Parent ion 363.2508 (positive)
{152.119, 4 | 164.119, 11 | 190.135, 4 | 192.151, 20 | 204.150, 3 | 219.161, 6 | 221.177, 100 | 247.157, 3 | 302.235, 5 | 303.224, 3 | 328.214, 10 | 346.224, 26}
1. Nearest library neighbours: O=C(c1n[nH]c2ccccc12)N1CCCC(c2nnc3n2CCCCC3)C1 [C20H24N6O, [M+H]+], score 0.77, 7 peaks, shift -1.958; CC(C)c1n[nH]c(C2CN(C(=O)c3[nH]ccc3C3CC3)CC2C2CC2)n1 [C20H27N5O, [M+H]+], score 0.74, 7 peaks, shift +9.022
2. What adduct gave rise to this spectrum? [M+H]+
3. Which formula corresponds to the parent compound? C18H30N6O2
4. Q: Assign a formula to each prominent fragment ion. 346.224 C18H28N5O2+, 328.214 C18H26N5O+, 302.235 C17H28N5+, 221.177 C12H21N4+, 219.161 C12H19N4+, 192.151 C11H18N3+, 164.119 C9H14N3+, 152.119 C8H14N3+
5. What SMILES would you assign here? CCCC(NC(N)=O)C(=O)N1CCCC(c2nnc3n2CCCCC3)C1
6. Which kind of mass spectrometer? Bruker timsTOF Pro 2
7. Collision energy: 40 eV
8. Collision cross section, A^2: 189.0
